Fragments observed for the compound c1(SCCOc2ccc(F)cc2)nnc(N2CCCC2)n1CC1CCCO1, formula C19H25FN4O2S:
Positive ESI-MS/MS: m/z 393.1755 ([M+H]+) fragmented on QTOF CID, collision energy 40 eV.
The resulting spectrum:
high (> 30 %) | 393.177 [C19H26FN4O2S+],309.119 [C14H18FN4OS+],197.086 [C8H13N4S+],170.063
mid (5–30 %) | 255.128,195.070 [C8H11N4S+],169.055,155.039,142.032,97.077,85.066 [C5H9O+]
low (≤ 5 %) | 139.056 [C8H8FO+]
